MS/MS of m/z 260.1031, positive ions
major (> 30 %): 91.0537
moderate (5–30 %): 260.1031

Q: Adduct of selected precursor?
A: [M+H]+
Q: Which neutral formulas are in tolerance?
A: C13H13N3O3 (+0.5 ppm), C10H17ClF3NO (+2.9 ppm), C7H19Cl2N5O (-3.3 ppm), C9H17F3NO2P (+3.6 ppm); 10 CHNOPSFCl formulas within 5 ppm
Q: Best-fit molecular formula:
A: C13H13N3O3
Q: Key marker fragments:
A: 91.0537 = benzyl/tropylium
Q: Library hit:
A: 5-acetyl-6-amino-1-benzylpyrimidine-2,4(1H,3H)-dione
Q: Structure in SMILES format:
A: CC(=O)c1c(N)n(Cc2ccccc2)c(=O)[nH]c1=O
Q: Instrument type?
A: Orbitrap ID-X
Q: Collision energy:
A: NCE 20
